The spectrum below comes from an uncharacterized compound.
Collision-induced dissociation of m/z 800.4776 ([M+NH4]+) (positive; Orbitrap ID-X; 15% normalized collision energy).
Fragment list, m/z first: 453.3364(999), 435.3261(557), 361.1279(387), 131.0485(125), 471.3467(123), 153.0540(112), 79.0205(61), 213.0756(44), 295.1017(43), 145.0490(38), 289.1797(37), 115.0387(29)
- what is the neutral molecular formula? C41H66O14
- Write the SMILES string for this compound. CC(=CCCC(C)C1CC(O)C2(C)C3CCC4C(C)(C)C(OC5OCC(O)C(O)C5OC5OC(CO)C(O)C(O)C5O)CCC45CC35CC(O)C12C)C(=O)O
